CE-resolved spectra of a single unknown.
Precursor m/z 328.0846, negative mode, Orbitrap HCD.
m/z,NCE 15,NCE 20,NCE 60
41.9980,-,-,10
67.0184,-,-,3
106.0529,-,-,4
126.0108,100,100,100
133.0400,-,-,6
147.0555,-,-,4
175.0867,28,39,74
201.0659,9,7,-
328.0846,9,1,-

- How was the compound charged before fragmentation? [M-H]-
- What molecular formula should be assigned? C17H16ClN3O2
- Resolved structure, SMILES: N(C(=O)Nc1ccc(Cl)cc1)c1ccc(N2CCCC2=O)cc1
